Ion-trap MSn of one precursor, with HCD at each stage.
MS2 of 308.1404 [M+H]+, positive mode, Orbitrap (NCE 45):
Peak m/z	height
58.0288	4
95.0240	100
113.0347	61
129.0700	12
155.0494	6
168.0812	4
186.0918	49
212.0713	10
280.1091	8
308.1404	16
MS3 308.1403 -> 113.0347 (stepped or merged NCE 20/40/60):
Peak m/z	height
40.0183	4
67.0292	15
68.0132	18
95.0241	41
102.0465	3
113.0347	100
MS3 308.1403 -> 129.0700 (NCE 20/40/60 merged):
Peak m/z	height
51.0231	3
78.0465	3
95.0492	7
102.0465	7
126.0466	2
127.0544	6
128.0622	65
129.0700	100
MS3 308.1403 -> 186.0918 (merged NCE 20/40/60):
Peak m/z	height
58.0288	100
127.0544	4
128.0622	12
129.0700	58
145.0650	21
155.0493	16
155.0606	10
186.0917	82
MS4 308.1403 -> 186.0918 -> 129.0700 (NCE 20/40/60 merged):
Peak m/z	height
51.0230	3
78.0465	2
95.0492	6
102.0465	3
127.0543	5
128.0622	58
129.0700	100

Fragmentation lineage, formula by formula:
C18H18N3O2+ -(C8H9N3O2)-> C10H9+
C18H18N3O2+ -(C6H6N2O)-> C12H12NO+ -(C2H3NO)-> C10H9+
Question: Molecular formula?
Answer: C18H17N3O2
Question: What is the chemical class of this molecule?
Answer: Naphthalenecarboxylic acids and derivatives
Question: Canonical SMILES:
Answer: C1CC(O)(c2ccc3cc(C(=O)NC)ccc3c2)c2cncn21
Question: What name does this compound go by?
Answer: Orteronel
